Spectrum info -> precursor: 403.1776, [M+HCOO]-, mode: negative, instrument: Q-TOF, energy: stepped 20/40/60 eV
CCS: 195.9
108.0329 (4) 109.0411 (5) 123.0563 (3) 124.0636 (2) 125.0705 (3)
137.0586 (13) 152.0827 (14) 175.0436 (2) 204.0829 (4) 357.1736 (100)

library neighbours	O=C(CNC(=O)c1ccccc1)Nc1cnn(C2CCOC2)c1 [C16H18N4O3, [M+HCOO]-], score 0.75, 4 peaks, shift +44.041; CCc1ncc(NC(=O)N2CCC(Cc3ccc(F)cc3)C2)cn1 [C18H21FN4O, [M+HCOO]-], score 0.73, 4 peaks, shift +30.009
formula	C19H23FN4O2
precursor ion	C20H24FN4O4-
smiles	Cn1nc(O)c2c1CN(C(=O)NCC1(Cc3ccc(F)cc3)CC1)CC2
